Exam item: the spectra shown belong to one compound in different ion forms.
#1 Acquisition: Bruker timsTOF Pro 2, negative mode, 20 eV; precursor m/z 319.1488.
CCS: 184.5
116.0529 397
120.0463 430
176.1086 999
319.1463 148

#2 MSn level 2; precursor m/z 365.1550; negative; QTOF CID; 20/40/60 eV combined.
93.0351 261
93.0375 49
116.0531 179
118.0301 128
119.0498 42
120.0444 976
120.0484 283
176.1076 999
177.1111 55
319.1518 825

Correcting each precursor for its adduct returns 320.1561 from 319.1488 as [M-H]-, 320.1568 from 365.1550 as [M+HCOO]-.
Formula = C17H24N2O2S
Fragments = from the [M-H]- precursor, 176.1086 C11H14NO-, 120.0463 C7H6NO-, 116.0529 C5H10NS-
Smiles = CC1(C)CC(NC(=O)NC2CCSCC2)c2ccccc2O1
